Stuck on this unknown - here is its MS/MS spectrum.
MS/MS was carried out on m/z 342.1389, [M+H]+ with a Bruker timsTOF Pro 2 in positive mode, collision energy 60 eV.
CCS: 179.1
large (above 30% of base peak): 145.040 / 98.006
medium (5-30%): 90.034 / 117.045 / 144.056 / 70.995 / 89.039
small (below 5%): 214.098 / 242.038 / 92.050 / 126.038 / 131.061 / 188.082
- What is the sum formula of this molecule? C17H19N5OS
- Resolved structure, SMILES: O=C(c1n[nH]c2ccccc12)N1CCCN(Cc2cscn2)CC1
